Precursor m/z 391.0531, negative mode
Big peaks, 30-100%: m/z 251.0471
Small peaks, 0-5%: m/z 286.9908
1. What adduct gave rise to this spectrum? [M-H]-
2. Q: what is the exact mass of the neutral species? 392.0598
3. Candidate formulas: C18H17ClN2O4S (+1.6 ppm), C10H15F3N4O7S (-2.5 ppm), C15H15ClF6O3 (-2.6 ppm), C10H21ClN4O6S2 (+3.2 ppm), C14H16ClF2N4O3P (-3.3 ppm); 109 CHNOPSFCl formulas within 5 ppm
4. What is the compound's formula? C18H17ClN2O4S
5. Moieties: amide, benzene ring, thiazole, aryl chloride
6. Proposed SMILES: CCCCc1cc(=O)oc2cc(OCC(=O)Nc3nccs3)c(Cl)cc12
7. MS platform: Orbitrap ID-X
8. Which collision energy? NCE 20%
